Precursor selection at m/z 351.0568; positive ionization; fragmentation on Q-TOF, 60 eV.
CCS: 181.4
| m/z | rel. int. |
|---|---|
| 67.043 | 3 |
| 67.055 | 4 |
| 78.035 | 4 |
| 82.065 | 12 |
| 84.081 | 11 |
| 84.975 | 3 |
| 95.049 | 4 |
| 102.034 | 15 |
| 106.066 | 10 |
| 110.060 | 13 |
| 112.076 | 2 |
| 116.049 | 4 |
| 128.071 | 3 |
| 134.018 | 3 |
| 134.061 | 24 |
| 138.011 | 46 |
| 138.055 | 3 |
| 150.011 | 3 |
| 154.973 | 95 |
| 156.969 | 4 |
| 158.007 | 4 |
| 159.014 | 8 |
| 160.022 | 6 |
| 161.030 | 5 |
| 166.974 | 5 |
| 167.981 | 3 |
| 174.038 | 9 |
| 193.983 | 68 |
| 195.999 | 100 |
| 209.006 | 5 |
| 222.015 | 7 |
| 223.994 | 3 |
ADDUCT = [M+H]+
FORMULA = C16H15ClN2O3S
GROUPS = carboxylic acid; amide; benzene ring; piperidine; thiazole; aryl chloride
SMILES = OC(=O)C1CCN(C(=O)c2cnc(-c3ccccc3Cl)s2)CC1
